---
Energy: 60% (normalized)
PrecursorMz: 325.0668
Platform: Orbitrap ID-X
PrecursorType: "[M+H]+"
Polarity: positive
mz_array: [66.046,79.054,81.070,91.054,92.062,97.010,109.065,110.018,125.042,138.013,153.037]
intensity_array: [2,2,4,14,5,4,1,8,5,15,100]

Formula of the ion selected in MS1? C14H17N2O3S2+. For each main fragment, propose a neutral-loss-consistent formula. 153.037 C8H9OS+; 138.013 C7H6OS+; 125.042 C7H9S+; 110.018 C6H6S+; 97.010 C5H5S+. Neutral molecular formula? C14H16N2O3S2. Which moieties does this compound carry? carboxylic acid, amide, thiophene, thiazole. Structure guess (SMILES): CCc1sc(C(=O)NCc2nc(C)c(C(=O)O)s2)cc1C.
